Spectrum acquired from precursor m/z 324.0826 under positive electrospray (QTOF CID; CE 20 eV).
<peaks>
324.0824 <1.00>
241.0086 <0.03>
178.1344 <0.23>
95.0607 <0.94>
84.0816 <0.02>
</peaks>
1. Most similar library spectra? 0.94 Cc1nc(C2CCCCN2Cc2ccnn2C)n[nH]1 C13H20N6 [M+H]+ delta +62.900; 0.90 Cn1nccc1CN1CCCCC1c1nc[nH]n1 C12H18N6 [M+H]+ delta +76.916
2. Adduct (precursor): [M+H]+
3. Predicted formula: C13H18BrN5
4. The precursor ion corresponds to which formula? C13H19BrN5+
5. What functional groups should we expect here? tertiary amine, piperidine, pyrazole, aryl bromide
6. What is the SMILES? Cn1nccc1CN1CCC(n2cc(Br)cn2)CC1
